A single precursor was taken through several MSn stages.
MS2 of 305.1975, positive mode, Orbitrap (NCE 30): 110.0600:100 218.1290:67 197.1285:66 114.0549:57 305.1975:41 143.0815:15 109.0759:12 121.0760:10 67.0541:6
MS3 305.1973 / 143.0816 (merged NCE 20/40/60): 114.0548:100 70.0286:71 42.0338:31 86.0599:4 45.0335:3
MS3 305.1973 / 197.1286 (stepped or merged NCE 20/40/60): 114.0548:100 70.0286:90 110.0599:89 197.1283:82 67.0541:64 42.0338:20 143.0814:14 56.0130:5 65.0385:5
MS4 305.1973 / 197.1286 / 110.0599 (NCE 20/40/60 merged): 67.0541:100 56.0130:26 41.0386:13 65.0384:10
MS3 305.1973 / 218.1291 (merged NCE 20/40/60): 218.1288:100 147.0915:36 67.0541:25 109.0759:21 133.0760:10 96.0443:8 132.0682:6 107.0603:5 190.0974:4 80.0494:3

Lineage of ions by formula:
C16H25N4O2+, minus C10H14N2 gives C6H11N2O2+
C16H25N4O2+, minus C6H8N2 gives C10H17N2O2+, minus C4H9NO gives C6H8NO+
C16H25N4O2+, minus C4H9NO gives C12H16N3O+
What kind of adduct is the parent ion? [M+H]+. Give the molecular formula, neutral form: C16H24N4O2. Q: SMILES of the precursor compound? CN(c1ccccn1)C1CCN(C(=O)N2CCOCC2)CC1. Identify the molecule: N-methyl-N-[1-(morpholine-4-carbonyl)piperidin-4-yl]pyridin-2-amine.
